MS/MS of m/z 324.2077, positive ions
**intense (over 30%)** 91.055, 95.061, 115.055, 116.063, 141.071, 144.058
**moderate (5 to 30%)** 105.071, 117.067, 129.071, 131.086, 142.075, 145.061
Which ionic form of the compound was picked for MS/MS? [M+H]+
What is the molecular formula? C20H25N3O
Write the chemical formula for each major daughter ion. 144.058 C8H6N3+, 141.071 C11H9+, 116.063 C9H8+, 115.055 C9H7+, 95.061 C5H7N2+
Diagnostic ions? 91.055 = benzyl/tropylium
Which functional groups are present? amide; benzene ring; pyrrolidine; pyrazole
Compound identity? 1-methyl-4-({1-[2-(2-methylphenyl)cyclopropanecarbonyl]pyrrolidin-3-yl}methyl)-1H-pyrazole
Predicted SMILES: Cc1ccccc1C1CC1C(=O)N1CCC(Cc2cnn(C)c2)C1
Which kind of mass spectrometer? Bruker timsTOF Pro 2
CE: 60 eV
CCS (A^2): 178.1
